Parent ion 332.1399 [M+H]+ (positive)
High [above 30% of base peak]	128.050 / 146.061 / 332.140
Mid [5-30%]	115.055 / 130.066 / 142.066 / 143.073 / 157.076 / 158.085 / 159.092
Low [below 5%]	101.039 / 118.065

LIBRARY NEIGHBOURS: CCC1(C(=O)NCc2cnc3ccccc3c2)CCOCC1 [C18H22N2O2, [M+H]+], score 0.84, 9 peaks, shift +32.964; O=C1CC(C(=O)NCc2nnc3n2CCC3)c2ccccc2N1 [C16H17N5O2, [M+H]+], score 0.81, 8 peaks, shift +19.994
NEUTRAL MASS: 331.1321
FORMULA: C20H17N3O2
FRAGMENTS: 159.092 C10H11N2+; 158.085 C10H10N2+; 146.061 C9H8NO+; 143.073 C10H9N+; 142.066 C10H8N+; 130.066 C9H8N+; 128.050 C9H6N+; 115.055 C9H7+
NAME: 2-oxo-N-[(quinolin-4-yl)methyl]-1,2,3,4-tetrahydroquinoline-4-carboxamide
SMILES: O=C1CC(C(=O)NCc2ccnc3ccccc23)c2ccccc2N1
INSTRUMENT: Bruker timsTOF Pro 2
COLLISION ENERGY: 20/40/60 eV combined
CCS: 175.2
